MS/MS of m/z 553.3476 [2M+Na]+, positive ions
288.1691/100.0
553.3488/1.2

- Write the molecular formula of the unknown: C14H23N3O2
- Precursor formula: C28H46N6NaO4+
- Product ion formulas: 288.1691 C14H23N3NaO2+
- Instrument: Bruker timsTOF Pro 2
- Which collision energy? stepped 20/40/60 eV
- Collision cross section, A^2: 251.5
